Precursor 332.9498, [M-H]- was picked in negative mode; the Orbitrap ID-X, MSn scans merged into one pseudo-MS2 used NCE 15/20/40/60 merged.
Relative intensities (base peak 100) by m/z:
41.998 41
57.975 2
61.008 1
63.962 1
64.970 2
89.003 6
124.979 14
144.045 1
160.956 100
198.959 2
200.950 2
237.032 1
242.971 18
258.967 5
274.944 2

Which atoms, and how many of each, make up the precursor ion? C11H7Cl2N2O4S-
Ion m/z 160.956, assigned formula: C6H3Cl2O-
Candidate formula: C11H8Cl2N2O4S
What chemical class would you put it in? Benzene and substituted derivatives / Halobenzenes
Groups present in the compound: carboxylic acid, thioether, benzene ring, aryl chloride
Structure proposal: O=C(O)CSc1nnc(COc2ccc(Cl)cc2Cl)o1
